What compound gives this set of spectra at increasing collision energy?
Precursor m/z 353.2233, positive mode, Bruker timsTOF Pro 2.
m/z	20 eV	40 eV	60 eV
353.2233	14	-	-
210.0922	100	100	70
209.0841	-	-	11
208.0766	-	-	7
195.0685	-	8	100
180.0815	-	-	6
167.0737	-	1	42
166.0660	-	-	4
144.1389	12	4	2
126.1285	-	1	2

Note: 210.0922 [C14H12NO+] is the top peak at low CE, replaced by 195.0685 [C13H9NO+] once the energy is high.
{"adduct": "[M+H]+", "fragments": "210.0922 C14H12NO+; 209.0841 C14H11NO+; 195.0685 C13H9NO+; 167.0737 C12H9N+; 144.1389 C8H18NO+", "formula": "C22H28N2O2", "smiles": "CCCC1(CO)CCN(C(=O)c2ccccc2Nc2ccc(C)cc2)C1", "name": "(1-{2-[(4-methylphenyl)amino]benzoyl}-3-propylpyrrolidin-3-yl)methanol"}
